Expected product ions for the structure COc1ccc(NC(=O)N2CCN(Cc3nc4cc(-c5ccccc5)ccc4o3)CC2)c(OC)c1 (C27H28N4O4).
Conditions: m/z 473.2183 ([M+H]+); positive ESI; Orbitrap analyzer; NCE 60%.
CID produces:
# m/z	Int.	annotation
99.0912	1.00	C5H11N2+
70.0647	0.12	C4H8N+
56.0491	0.10	C3H6N+
208.0757	0.07	C14H10NO+
84.0678	0.02	C4H8N2+
